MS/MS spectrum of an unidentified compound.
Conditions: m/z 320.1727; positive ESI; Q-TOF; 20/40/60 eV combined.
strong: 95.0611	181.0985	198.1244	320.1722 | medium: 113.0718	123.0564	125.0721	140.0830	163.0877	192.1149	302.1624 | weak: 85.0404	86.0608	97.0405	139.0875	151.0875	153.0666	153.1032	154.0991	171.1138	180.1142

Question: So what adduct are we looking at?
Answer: [M+H]+
Question: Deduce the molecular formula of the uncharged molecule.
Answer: C15H21N5O3
Question: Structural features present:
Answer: amide, pyrazole
Question: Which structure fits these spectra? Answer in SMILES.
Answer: CCn1cc(OC2COCC2NC(=O)Cc2cnn(C)c2)cn1
Question: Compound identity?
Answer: N-[(3S,4S)-4-[(1-ethyl-1H-pyrazol-4-yl)oxy]oxolan-3-yl]-2-(1-methyl-1H-pyrazol-4-yl)acetamide
